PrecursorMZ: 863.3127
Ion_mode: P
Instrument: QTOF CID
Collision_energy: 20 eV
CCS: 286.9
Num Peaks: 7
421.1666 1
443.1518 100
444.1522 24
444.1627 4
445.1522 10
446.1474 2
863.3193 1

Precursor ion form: [2M+Na]+. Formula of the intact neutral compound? C23H24N4O2S.
